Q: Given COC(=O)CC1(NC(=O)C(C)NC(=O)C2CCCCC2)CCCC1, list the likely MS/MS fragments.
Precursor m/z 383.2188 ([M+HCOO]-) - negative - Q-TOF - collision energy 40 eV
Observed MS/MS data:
> 30 % | 197.130 [C10H17N2O2-]
5–30 % | 263.176 [C15H23N2O2-],153.104 [C8H13N2O-]
≤ 5 % | 180.103 [C10H14NO2-],126.092 [C7H12NO-],87.056 [C3H7N2O-],179.118 [C10H15N2O-]
